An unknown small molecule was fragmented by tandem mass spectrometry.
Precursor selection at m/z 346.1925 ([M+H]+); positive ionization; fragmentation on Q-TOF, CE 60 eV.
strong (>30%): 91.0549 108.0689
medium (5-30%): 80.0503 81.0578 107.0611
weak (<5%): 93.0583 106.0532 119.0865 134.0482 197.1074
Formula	C22H23N3O
Groups	amide, aniline nitrogen, benzene ring, pyridine
Name	2-phenyl-N-(4-{[(pyridin-2-yl)methyl]amino}phenyl)butanamide
Smiles	CCC(C(=O)Nc1ccc(NCc2ccccn2)cc1)c1ccccc1
